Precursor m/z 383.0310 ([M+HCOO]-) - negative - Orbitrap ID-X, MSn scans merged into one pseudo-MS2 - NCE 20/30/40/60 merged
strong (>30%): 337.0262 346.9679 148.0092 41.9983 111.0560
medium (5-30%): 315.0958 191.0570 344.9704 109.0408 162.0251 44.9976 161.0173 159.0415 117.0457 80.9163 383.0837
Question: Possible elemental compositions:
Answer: C12H7F5N2O4 (+0.6 ppm), C12H16ClO7P (+1.7 ppm), C14H12Cl2N4O2 (-2.8 ppm); 68 CHNOPSFCl formulas within 5 ppm
Question: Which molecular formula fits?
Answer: C14H12Cl2N4O2
Question: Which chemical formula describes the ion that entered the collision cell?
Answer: C15H13Cl2N4O4-
Question: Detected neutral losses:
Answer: CH2O2 (formic acid from the adduct) to 337.0262
Question: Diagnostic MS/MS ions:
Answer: 41.9983 = cyanate
Question: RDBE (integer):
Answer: 10
Question: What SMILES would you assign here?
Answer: O=C(NCCNC(=O)c1ccc(Cl)cc1Cl)c1cnccn1
